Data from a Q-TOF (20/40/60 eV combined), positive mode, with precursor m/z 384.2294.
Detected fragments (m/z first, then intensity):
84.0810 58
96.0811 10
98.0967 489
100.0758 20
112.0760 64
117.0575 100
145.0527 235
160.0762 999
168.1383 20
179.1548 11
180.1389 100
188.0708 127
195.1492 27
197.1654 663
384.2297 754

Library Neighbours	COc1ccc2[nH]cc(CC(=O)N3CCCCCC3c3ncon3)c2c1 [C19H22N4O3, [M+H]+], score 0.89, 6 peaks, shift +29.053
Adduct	[M+H]+
Formula	C22H29N3O3
Precursor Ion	C22H30N3O3+
Fragments	197.1654 C11H21N2O+; 188.0708 C11H10NO2+; 160.0762 C10H10NO+; 145.0527 C9H7NO+; 98.0967 C6H12N+
Diagnostic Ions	84.0810 = tetrahydropyridinium (piperidine type)
Rdbe	10
Name	1-({1-[2-(5-methoxy-1H-indol-3-yl)acetyl]piperidin-4-yl}methyl)piperidin-2-one
Smiles	O=C1CCCCN1CC1CCN(C(=O)Cc2c[nH]c3ccc(OC)cc23)CC1
